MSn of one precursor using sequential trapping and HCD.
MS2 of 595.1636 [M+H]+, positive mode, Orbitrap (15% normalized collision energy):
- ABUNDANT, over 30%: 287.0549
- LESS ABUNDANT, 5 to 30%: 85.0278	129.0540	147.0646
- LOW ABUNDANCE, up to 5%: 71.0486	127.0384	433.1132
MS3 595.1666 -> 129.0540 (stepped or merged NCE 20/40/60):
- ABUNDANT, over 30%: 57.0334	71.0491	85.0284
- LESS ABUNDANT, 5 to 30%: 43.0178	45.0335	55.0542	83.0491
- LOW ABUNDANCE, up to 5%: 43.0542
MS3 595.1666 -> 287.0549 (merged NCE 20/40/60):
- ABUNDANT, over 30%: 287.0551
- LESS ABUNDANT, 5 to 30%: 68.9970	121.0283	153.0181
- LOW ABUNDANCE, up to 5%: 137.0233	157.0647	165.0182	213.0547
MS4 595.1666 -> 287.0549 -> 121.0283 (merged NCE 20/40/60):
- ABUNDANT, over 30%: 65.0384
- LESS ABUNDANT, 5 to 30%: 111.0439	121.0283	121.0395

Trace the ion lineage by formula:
C27H31O15+ -(C21H22O12)-> C6H9O3+
C27H31O15+ -(C12H20O9)-> C15H11O6+ -(C8H6O4)-> C7H5O2+
1. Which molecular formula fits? C27H30O15
2. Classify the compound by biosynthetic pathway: Shikimates and Phenylpropanoids; Flavonoids
3. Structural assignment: CC1OC(Oc2c(-c3ccc(O)cc3)oc3cc(O)cc(O)c3c2=O)C(OC2OC(CO)C(O)C(O)C2O)C(O)C1O
4. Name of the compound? Kaempferol-3-O-glucosyl(1-2)rhamnoside
